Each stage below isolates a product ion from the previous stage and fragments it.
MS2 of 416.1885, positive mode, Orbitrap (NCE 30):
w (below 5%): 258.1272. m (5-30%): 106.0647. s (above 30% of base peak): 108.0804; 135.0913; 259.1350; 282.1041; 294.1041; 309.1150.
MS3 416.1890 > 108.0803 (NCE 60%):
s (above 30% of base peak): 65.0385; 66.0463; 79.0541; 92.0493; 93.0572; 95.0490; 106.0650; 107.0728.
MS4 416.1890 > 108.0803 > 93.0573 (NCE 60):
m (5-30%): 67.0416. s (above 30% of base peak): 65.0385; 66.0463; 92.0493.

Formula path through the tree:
C26H27ClN3+ -(C19H17ClN2)-> C7H10N+ -(CH3)-> C6H7N+
Question: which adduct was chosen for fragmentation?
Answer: [M+H]+
Question: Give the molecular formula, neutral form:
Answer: C26H26ClN3
Question: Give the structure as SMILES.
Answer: Cc1cncc(CN2CCC(=C3c4ccc(Cl)cc4CCc4cccnc43)CC2)c1
Question: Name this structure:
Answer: Rupatadine
